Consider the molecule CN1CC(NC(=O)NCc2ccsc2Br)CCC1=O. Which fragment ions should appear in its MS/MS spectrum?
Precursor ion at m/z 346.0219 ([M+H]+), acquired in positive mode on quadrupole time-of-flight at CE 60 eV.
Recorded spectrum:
BIG PEAKS (>30%)	174.9220 [C5H4BrS+]
MID-SIZE PEAKS (5-30%)	96.0032 [C5H4S+] 112.0760 [C6H10NO+]
SMALL PEAKS (<5%)	84.0812 [C5H10N+] 98.0604 [C5H8NO+] 94.9960 [C5H3S+]
Ion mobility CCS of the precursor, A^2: 166.4
